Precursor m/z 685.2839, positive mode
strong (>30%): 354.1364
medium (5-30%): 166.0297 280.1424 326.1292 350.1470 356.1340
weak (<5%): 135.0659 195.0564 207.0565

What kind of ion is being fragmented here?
[2M+Na]+
What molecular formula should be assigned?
C16H21N5OS
What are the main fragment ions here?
354.1364 C16H21N5NaOS+; 166.0297 C6H9NNaOS+
Structural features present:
lactam; thioether; benzene ring
Annotation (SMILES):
Cc1cccc(C)c1-n1nnnc1CSC1CCCCNC1=O
Best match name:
3-({[1-(2,6-dimethylphenyl)-1H-1,2,3,4-tetrazol-5-yl]methyl}sulfanyl)azepan-2-one
Which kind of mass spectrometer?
Bruker timsTOF Pro 2
Energy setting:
40 eV
Collision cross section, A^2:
258.2
